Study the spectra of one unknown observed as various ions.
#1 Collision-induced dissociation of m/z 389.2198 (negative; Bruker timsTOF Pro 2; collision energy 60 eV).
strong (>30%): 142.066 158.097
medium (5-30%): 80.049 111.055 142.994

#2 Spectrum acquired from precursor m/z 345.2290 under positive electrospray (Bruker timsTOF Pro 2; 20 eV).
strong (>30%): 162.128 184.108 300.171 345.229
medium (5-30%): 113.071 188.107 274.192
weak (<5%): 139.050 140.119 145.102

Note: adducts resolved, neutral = 344.2216 from 389.2198 as [M+HCOO]-, 344.2217 from 345.2290 as [M+H]+.
Q: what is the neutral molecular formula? C19H28N4O2. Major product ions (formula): from the [M+H]+ precursor, 300.171 C17H22N3O2+; 274.192 C16H24N3O+; 184.108 C8H14N3O2+; 162.128 C11H16N+; 113.071 C5H9N2O+. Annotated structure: CCNC(=O)N1CCC(NC(=O)N2Cc3ccccc3C(C)(C)C2)C1.
